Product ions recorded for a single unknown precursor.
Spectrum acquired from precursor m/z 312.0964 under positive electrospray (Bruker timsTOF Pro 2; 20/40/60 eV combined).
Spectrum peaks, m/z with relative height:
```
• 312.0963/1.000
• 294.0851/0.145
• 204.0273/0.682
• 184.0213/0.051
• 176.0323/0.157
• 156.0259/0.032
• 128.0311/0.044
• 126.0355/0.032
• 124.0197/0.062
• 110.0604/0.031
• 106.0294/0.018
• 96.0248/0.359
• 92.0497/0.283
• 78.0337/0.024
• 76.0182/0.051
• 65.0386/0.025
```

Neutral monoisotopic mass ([M+H]+): 312.0964 - 1.0073 = 311.0891 Da
Elemental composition C14H12F3N3O2 (+3.1 ppm, RDBE 9), picked from 51 formulas within 10 ppm.
Reading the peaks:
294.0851 C14H11F3N3O+, loss of water (H2O)
204.0273 C8H5F3NO2+, loss of C6H8N2
184.0213 C8H4F2NO2+, loss of C6H9FN2
176.0323 C7H5F3NO+, loss of C7H8N2O
128.0311 C6H4F2N+, loss of C8H9FN2O2
92.0497 C6H6N+, loss of C8H7F3N2O2
76.0182 C5H2N+, loss of C9H11F3N2O2
Identified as N-(4-methylpyridin-2-yl)-2-(2,2,2-trifluoroethoxy)pyridine-3-carboxamide (C14H12F3N3O2); SMILES: O(CC(F)(F)F)c1ncccc1C(=O)Nc1cc(C)ccn1
